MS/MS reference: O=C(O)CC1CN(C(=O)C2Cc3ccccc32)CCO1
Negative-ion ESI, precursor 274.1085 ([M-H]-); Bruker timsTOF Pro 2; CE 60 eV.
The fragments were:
(77.0385;0.307) / (80.0498;0.089) / (91.0554;0.304) / (98.0606;0.045) / (103.0540;1.000) / (115.0534;0.045) / (116.0504;0.076) / (117.0347;0.041) / (119.0499;0.054) / (129.0357;0.033) / (130.0419;0.681) / (131.0501;0.580) / (141.0719;0.254) / (144.0453;0.127) / (157.0520;0.191)
